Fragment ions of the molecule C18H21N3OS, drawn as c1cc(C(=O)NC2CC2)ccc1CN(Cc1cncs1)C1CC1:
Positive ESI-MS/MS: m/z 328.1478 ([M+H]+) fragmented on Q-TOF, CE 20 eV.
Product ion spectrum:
98.0065 19
129.0704 7
145.0891 6
146.0968 24
153.0487 4
173.0839 7
174.0917 49
229.1340 5
243.1498 5
271.0910 100
328.1486 50
